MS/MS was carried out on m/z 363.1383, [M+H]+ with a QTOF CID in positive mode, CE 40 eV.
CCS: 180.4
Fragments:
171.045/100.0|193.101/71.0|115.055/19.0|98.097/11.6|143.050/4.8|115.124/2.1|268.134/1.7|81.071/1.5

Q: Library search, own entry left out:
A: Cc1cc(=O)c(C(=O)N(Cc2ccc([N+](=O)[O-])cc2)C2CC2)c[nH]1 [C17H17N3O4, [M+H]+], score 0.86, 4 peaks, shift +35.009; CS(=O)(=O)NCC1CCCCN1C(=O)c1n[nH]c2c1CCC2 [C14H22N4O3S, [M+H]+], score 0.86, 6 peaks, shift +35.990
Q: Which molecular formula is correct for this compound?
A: C18H22N2O4S
Q: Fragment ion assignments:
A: 171.045 C11H7O2+, 143.050 C10H7O+, 115.055 C9H7+, 98.097 C6H12N+
Q: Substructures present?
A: amide; phenol; sulfonamide; benzene ring; piperidine
Q: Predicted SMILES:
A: CS(=O)(=O)NCC1CCCCN1C(=O)c1cc2ccccc2cc1O
